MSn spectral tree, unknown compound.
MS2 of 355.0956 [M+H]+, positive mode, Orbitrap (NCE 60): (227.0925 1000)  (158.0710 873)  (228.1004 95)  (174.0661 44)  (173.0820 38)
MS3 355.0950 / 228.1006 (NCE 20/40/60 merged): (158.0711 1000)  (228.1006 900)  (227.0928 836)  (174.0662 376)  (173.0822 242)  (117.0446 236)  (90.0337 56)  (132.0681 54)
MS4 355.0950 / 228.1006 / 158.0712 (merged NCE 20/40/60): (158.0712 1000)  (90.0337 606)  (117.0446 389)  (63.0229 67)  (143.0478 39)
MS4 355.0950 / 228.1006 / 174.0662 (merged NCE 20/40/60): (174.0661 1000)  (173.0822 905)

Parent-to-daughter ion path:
C18H16ClN4O2+, minus C6H4ClO gives C12H12N4O+
Formula: C18H15ClN4O2
Name: 6-{5-[1-(3-CHLOROPHENOXY)ETHYL]-1,2,4-OXADIAZOL-3-YL}-1-METHYL-1H-1,3-BENZODIAZOLE
Smiles: CC(Oc1cccc(Cl)c1)c1nc(-c2ccc3ncn(C)c3c2)no1
